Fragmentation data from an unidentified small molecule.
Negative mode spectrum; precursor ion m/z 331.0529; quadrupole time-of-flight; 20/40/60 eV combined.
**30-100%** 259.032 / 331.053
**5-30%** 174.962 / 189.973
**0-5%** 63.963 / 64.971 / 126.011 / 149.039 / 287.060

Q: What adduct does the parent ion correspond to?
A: [M-H]-
Q: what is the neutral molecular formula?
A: C13H17ClN2O4S
Q: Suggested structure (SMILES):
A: O=C(O)CCN1CCN(S(=O)(=O)c2ccccc2Cl)CC1
Q: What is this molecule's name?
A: 3-[4-(2-chlorobenzenesulfonyl)piperazin-1-yl]propanoic acid
